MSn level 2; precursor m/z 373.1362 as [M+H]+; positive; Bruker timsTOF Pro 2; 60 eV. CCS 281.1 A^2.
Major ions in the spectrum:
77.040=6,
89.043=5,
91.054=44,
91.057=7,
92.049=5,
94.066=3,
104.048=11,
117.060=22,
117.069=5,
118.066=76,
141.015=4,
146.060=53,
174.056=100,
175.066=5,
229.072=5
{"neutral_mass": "372.1285", "formula": "C20H18F2N2O3", "rdbe": "12", "smiles": "O=C1CCc2cc(C(=O)N3CCOC(c4ccc(F)cc4F)C3)ccc2N1", "name": "6-[2-(2,4-difluorophenyl)morpholine-4-carbonyl]-1,2,3,4-tetrahydroquinolin-2-one"}
